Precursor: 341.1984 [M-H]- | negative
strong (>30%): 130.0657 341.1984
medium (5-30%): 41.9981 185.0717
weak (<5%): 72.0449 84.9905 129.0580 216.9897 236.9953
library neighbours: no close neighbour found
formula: C19H26N4O2
smiles: CC(=O)N(C)C1CCN(C(=O)NCCc2cccc3[nH]ccc23)CC1
instrument: Orbitrap ID-X
collision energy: stepped or merged NCE 20/45/60
